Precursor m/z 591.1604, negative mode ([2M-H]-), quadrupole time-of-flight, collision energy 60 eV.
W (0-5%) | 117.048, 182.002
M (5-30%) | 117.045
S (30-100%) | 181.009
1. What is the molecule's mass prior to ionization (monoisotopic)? 296.0831
2. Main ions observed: 181.009 C7H5N2O2S-
3. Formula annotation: C13H16N2O4S
4. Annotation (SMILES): CCC(C)(CNS(=O)(=O)c1cccc(C#N)c1)C(=O)O
5. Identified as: 2-[(3-cyanobenzenesulfonamido)methyl]-2-methylbutanoic acid
